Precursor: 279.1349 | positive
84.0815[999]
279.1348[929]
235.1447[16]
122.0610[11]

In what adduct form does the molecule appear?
[M+H]+
Formula:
C14H18N2O4
Identify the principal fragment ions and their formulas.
84.0815 C5H10N+
Putative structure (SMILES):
O=C(O)C1c2ccoc2CCN1C(=O)CN1CCCC1
Proposed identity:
5-[2-(pyrrolidin-1-yl)acetyl]-4H,5H,6H,7H-furo[3,2-c]pyridine-4-carboxylic acid
Which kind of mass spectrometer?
Bruker timsTOF Pro 2
Which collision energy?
20 eV
Collision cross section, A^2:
164.7
